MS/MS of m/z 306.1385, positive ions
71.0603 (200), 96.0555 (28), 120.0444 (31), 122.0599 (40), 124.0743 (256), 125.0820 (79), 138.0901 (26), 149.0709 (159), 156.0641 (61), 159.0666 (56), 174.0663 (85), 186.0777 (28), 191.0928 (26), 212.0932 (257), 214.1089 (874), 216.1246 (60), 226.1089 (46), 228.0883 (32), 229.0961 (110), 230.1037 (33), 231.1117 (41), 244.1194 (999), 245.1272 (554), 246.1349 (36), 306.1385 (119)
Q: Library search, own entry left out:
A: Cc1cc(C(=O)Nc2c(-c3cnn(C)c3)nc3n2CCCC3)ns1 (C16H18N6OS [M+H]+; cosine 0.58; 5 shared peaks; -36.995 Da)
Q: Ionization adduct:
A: [M+H]+
Q: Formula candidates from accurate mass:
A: C15H25Cl2NO (-0.3 ppm), C14H19N5OS (+0.6 ppm), C12H21FN3O3P (+2.5 ppm), C9H19F4N5S (+4.9 ppm); 15 CHNOPSFCl formulas within 5 ppm
Q: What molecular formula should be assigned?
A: C14H19N5OS
Q: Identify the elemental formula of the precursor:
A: C14H20N5OS+
Q: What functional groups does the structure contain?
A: methoxy, aniline nitrogen, thioether, benzene ring
Q: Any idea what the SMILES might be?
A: CCSC(C)c1nc(N)nc(Nc2ccccc2OC)n1
Q: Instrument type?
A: Orbitrap ID-X
Q: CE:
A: NCE 45
